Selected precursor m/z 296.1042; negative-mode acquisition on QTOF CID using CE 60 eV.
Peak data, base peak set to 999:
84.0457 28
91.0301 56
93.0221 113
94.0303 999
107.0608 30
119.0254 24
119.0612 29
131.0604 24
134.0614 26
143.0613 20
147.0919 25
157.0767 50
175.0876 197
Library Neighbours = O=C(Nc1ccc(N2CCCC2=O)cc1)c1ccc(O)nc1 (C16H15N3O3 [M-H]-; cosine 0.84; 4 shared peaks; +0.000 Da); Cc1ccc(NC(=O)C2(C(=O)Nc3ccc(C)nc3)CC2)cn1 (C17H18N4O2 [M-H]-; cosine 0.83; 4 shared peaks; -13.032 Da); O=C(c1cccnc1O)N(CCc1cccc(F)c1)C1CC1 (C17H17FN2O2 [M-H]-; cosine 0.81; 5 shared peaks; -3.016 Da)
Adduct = [M-H]-
Candidate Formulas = C16H15N3O3 (+0.5 ppm), C8H16F5N3O3 (+1.0 ppm), C9H21ClN5O2P (-2.2 ppm), C10H21Cl2N5O (-2.8 ppm), C9H12FN9O2 (+5.6 ppm); 32 CHNOPSFCl formulas within 10 ppm
Formula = C16H15N3O3
Fragments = 175.0876 C10H11N2O-; 157.0767 C10H9N2-; 94.0303 C5H4NO-; 93.0221 C5H3NO-; 91.0301 C5H3N2-
Smiles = O=C(Nc1cccc(N2CCCC2=O)c1)c1ccc(O)nc1
